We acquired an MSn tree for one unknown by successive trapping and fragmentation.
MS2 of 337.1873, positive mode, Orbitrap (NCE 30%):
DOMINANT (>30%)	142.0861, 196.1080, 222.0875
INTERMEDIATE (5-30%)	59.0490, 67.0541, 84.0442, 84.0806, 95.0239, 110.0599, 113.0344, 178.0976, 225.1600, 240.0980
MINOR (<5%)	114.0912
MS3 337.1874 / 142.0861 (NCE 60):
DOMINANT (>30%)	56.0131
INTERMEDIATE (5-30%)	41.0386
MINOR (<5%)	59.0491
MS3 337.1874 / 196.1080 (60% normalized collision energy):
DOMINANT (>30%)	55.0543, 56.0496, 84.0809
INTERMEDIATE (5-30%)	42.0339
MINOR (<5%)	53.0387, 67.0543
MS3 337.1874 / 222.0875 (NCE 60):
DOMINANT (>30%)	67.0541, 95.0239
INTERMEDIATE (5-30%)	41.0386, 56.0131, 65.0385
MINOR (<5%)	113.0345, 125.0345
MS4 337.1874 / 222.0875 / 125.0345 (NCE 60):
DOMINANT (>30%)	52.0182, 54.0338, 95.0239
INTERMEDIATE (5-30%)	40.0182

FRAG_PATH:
C16H25N4O4+, minus C9H13N3O2 gives C7H12NO2+
C16H25N4O4+, minus C7H11NO2 gives C9H14N3O2+
C16H25N4O4+, minus C6H13NO gives C10H12N3O3+, minus C5H7NO gives C5H5N2O2+
{"adduct": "[M+H]+", "formula": "C16H24N4O4", "smiles": "CC1CN(C(=O)N2CCC(n3ccc(C(=O)O)n3)CC2)CC(C)O1"}
